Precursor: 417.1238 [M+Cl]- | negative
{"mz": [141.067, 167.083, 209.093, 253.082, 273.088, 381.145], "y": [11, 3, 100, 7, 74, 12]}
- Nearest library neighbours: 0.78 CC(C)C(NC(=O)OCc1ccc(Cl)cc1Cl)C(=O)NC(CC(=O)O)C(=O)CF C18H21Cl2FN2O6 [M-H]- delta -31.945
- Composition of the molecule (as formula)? C18H23FN2O6
- How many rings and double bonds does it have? 8
- SMILES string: CC(C)C(NC(=O)OCc1ccccc1)C(=O)NC(CC(=O)O)C(=O)CF
- Which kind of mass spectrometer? Orbitrap ID-X
- Which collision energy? 20% (normalized)
